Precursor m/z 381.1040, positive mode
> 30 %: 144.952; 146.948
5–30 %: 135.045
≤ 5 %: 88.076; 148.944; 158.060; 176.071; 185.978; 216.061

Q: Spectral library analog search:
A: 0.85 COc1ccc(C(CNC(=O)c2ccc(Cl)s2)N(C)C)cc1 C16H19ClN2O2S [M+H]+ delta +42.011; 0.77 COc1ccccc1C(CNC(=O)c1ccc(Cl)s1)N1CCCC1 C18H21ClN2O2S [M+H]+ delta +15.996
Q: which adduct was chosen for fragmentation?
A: [M+H]+
Q: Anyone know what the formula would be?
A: C18H21ClN2O3S
Q: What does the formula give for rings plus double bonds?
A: 9
Q: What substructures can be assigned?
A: amide, methoxy, tertiary amine, benzene ring, morpholine, thiophene, aryl chloride
Q: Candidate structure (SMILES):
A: COc1ccc(C(CNC(=O)c2ccc(Cl)s2)N2CCOCC2)cc1
Q: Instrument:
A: Bruker timsTOF Pro 2
Q: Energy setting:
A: 40 eV
Q: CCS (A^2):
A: 190.6
